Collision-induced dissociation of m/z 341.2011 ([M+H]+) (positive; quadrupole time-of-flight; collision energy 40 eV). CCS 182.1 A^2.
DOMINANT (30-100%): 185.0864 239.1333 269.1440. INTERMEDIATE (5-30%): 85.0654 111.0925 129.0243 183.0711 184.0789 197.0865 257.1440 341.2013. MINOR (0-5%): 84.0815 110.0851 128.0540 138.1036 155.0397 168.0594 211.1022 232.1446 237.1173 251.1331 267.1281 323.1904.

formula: C16H28N4O2S
groups: alcohol; aniline nitrogen; thioether; piperidine
smiles: CCC(O)CSc1nnc(N2CCCCC2)n1CC1CCCO1
